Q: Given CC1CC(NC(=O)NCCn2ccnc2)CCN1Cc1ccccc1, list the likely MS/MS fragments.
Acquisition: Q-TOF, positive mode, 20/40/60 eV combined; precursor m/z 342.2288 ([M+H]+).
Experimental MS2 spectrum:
87.056 = 3 | 91.055 = 100 | 138.067 = 15 | 188.144 = 64 | 205.170 = 16 | 274.191 = 48 | 342.229 = 35
